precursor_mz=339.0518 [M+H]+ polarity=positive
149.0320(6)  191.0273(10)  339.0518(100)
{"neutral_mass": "338.0449", "candidate_formulas": "C14H9F3N4OS (-1.2 ppm), C9H12F5N2O4P (-2.8 ppm), C10H13Cl2FN6O2 (-4.7 ppm); 60 CHNOPSFCl formulas within 5 ppm", "formula": "C14H9F3N4OS", "fragments": "191.0273 C9H7N2OS+, 149.0320 C5H4F3N2+", "groups": "amide; benzene ring; thiazole; pyrimidine; trifluoromethyl", "smiles": "Cc1cccc2sc(NC(=O)c3nccc(C(F)(F)F)n3)nc12", "instrument": "Orbitrap ID-X", "collision_energy": "20% (normalized)"}
